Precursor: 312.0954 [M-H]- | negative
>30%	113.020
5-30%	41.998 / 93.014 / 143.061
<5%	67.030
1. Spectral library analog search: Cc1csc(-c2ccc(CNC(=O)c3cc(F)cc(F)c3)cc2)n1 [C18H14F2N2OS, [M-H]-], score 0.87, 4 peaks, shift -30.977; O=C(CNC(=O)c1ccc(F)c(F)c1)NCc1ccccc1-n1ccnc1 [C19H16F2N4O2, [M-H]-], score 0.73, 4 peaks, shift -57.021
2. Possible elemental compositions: C17H13F2N3O (0.0 ppm), C12H11N9O2 (-2.9 ppm), C11H23NO5S2 (+2.9 ppm), C14H20ClN3OS (+3.6 ppm); 23 CHNOPSFCl formulas within 5 ppm
3. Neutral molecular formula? C17H13F2N3O
4. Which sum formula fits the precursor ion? C17H12F2N3O-
5. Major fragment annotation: 113.020 C6H3F2-, 93.014 C6H2F-, 67.030 C3H3N2-, 41.998 CNO-
6. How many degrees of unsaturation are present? 12
7. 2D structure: O=C(NCc1ccc(-n2ccnc2)cc1)c1ccc(F)c(F)c1
8. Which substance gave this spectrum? 3,4-DIFLUORO-N-{[4-(1H-IMIDAZOL-1-YL)PHENYL]METHYL}BENZAMIDE
9. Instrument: Orbitrap ID-X
10. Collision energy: NCE 60%
